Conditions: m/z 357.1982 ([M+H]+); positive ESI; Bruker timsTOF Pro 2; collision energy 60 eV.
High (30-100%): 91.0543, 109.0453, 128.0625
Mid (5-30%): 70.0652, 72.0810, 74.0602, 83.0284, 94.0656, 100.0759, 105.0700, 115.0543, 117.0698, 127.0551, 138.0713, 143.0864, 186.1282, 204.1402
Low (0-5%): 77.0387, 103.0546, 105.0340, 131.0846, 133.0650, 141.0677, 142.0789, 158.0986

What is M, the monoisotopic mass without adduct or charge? 356.1900. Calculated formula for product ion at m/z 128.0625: C10H8+. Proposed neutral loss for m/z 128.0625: C11H18FN2O2. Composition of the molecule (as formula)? C21H25FN2O2. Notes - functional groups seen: amide; alcohol; tertiary amine; benzene ring; piperidine; aryl fluoride. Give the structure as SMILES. O=C(CN1CCC(c2ccccc2)C(CO)C1)NCc1ccccc1F.
